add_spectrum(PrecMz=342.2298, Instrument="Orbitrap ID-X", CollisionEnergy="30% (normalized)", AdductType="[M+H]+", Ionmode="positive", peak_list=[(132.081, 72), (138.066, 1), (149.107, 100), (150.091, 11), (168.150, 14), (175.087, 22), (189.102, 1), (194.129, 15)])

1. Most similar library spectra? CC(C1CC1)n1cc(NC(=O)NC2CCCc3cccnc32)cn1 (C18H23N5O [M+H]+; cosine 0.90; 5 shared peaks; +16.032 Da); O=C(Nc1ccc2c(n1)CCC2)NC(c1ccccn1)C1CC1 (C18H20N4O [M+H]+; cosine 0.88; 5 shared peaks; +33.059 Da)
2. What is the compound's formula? C19H27N5O
3. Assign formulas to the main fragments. 194.129 C10H16N3O+; 175.087 C10H11N2O+; 168.150 C9H18N3+; 149.107 C9H13N2+; 132.081 C9H10N+
4. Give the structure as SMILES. CCc1c(NC(=O)NC2CCCc3cccnc32)cnn1CC(C)C
5. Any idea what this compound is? 3-[5-ethyl-1-(2-methylpropyl)-1H-pyrazol-4-yl]-1-[(8S)-5,6,7,8-tetrahydroquinolin-8-yl]urea
